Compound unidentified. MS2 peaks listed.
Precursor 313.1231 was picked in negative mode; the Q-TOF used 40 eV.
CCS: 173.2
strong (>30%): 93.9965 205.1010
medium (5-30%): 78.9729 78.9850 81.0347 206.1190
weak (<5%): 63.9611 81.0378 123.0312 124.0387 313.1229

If [M-H]- is correct, the neutral compound is 313.1231 + 1.0073 = 314.1304 Da.
Q: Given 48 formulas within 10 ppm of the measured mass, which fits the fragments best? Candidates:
C14H22N2O4S +1.1 ppm, 100%
C11H23FN2O5S -2.5 ppm, 98%
C9H23ClN6O2S +3.8 ppm, 99%
Result: C14H22N2O4S (+1.1 ppm, RDBE 5). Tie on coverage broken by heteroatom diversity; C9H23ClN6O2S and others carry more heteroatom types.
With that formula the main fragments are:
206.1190 C12H16NO2-, loss of C2H5NO2S
205.1010 C8H17N2O2S-, loss of C6H4O2
124.0387 C6H6NO2-, loss of C8H15NO2S
93.9965 CH4NO2S-, loss of C13H17NO2
81.0347 C5H5O-, loss of C9H16N2O3S
78.9850 CH3O2S-, loss of C13H18N2O2
78.9729 HNO2S-, loss of C14H20NO2
63.9611 O2S-, loss of C14H21N2O2
Formula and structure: C14H22N2O4S; C1CCC(CCNS(C)(=O)=O)N(C(=O)c2ccoc2C)C1
